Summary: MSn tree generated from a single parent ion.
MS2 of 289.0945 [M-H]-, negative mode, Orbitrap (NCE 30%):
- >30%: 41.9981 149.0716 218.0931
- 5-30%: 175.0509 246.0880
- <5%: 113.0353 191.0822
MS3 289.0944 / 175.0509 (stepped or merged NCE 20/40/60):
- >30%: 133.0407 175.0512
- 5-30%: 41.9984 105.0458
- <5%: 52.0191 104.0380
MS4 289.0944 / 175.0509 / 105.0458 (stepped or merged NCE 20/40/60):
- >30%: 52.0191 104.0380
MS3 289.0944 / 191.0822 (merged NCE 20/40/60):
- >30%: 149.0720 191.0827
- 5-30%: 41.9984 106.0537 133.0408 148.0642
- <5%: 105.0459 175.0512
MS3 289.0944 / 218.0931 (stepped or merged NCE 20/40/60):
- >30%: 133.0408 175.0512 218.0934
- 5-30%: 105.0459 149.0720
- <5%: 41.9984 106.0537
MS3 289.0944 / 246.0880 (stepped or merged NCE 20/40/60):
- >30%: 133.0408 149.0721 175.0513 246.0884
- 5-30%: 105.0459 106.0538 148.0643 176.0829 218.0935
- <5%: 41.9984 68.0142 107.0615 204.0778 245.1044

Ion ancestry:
C13H13N4O4-, minus C4H6N2O2 gives C9H7N2O2-, minus C3H2O2 gives C6H5N2-
C13H13N4O4-, minus C3H2N2O2 gives C10H11N2O2-
C13H13N4O4-, minus C2HNO2 gives C11H12N3O2-
C13H13N4O4-, minus CHNO gives C12H12N3O3-
1. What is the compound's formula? C13H14N4O4
2. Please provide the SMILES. CC(=O)Nc1ccc(NC(=O)CN2CC(=O)NC2=O)cc1
